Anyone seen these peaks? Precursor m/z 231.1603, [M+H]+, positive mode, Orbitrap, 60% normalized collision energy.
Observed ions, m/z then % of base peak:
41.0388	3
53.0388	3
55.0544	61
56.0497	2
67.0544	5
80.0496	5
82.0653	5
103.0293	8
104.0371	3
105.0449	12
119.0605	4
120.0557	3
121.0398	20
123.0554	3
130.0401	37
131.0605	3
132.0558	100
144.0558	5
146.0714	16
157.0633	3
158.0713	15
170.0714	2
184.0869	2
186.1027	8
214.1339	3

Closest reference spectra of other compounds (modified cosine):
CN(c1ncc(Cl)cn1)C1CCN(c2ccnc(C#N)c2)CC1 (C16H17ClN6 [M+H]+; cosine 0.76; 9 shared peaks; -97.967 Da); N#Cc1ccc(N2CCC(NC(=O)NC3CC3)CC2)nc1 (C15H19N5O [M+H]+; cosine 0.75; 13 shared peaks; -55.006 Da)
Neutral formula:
C13H18N4
Annotated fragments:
186.1027 C11H12N3+, 158.0713 C9H8N3+, 146.0714 C8H8N3+, 132.0558 C7H6N3+, 130.0401 C7H4N3+, 105.0449 C6H5N2+, 103.0293 C6H3N2+, 55.0544 C4H7+
Title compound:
5-[4-(2-aminoethyl)piperidin-1-yl]pyridine-2-carbonitrile
Q: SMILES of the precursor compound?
N#Cc1ccc(N2CCC(CCN)CC2)cn1
